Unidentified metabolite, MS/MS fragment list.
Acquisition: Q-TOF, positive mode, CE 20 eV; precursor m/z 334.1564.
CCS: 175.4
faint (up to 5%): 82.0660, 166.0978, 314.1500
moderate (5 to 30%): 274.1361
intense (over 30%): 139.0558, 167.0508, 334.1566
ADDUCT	[M+H]+
FORMULA	C17H20FN3O3
SMILES	COC(=O)C(c1ccc(F)cc1)N1CCC(c2nc(C)no2)CC1
